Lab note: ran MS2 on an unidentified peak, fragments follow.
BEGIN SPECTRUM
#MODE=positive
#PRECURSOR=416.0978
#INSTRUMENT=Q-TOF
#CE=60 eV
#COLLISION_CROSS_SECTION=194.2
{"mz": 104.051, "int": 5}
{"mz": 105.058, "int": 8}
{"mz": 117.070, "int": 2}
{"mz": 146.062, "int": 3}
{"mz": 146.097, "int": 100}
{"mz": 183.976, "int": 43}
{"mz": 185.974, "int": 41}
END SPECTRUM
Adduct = [M+H]+
Formula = C20H22BrN3O2
Smiles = CN(CC(=O)Nc1ccc2c(c1)CCC2)CC(=O)Nc1ccccc1Br
